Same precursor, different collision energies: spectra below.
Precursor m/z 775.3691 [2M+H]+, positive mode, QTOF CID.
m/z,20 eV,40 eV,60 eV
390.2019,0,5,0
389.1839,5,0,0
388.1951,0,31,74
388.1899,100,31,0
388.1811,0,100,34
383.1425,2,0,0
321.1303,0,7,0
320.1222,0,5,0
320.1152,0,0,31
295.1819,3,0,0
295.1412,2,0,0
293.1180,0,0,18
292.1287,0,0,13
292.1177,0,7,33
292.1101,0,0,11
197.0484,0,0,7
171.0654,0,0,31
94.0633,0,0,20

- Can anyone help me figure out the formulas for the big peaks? 388.1899 C21H22N7O+; 292.1287 C15H14N7+; 171.0654 C9H7N4+
- Write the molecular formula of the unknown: C21H21N7O
- Deduced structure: c1cnc2cc(-c3noc(C4CCc5nnn(C6CCCC6)c5C4)n3)ccc2n1
